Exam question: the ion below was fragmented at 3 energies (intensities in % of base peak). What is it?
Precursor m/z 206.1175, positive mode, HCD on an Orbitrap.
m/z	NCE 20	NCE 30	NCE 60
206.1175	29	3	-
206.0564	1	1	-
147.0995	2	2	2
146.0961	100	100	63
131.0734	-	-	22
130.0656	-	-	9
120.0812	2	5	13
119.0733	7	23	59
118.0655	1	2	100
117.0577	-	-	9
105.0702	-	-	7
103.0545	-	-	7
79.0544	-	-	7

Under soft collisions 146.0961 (C10H12N+) leads; under hard collisions 118.0655 (C8H8N+) leads.
{"adduct": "[M+H]+", "formula": "C12H15NO2", "smiles": "c12ccccc1CCN2C(C)CC(=O)O"}
